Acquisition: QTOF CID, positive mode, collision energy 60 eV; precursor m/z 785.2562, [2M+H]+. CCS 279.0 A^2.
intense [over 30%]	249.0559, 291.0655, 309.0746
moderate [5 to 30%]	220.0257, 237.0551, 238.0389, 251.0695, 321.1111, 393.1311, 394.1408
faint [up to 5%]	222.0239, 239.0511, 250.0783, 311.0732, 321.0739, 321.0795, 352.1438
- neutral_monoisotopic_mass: 392.1251
- What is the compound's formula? C18H21ClN4O4
- Output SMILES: Cc1nc(C(=O)N(CCC(=O)O)C2CCOCC2)nn1-c1ccc(Cl)cc1
